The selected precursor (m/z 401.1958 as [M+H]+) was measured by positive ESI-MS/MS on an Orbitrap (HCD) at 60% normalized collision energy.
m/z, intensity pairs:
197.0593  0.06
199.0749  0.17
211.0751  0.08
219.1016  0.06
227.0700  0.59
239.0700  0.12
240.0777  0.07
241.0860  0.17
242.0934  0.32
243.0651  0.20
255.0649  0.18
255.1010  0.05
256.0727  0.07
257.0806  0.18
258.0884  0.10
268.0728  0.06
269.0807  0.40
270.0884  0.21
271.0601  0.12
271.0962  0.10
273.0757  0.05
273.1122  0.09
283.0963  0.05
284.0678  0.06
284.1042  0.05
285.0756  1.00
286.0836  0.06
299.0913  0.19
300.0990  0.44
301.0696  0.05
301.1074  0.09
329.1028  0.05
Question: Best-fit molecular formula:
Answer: C23H28O6
Question: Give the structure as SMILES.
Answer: COc1cc2c(c(OC)c1OC)-c1c(cc3c(c1OC)OCO3)CC(C)C(C)C2
Question: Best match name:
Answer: Schisandrin B
